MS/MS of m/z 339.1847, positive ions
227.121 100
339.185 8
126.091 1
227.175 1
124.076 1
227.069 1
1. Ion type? [M+H]+
2. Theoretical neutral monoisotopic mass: 338.1776
3. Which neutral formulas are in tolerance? C16H26N4O2S (-0.7 ppm), C9H26N10S2 (-2.7 ppm), C13H27FN4O3S (-4.0 ppm); 17 CHNOPSFCl formulas within 5 ppm
4. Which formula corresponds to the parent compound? C16H26N4O2S
5. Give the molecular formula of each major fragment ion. 227.121 C11H19N2OS+
6. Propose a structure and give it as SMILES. CC(C)c1noc(CN2CCCC(C(=O)N3CCSCC3)C2)n1
7. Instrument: Orbitrap ID-X
8. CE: 30% (normalized)
